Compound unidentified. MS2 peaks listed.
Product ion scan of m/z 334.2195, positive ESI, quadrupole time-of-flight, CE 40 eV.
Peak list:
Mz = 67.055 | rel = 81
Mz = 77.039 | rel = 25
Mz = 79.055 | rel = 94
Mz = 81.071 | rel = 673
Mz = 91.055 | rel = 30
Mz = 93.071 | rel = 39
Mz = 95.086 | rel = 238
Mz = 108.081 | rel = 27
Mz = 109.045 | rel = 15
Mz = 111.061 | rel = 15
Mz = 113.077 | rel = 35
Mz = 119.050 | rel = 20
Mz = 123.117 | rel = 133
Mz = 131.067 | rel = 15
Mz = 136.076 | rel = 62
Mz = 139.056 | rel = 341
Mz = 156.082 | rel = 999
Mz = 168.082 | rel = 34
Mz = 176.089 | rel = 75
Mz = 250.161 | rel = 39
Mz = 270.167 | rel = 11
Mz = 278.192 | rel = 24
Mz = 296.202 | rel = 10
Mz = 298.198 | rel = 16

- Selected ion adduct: [M+H]+
- What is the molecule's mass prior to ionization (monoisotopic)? 333.2116
- Parent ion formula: C17H30F2NO3+
- What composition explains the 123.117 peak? C9H15+
- Which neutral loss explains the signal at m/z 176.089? C9H18O2
- Formula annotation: C17H29F2NO3
- rdbe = 3
- Connectivity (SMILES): O=C(NC(CCO)C1CCCCC1)C(F)(F)C1(O)CCCCC1
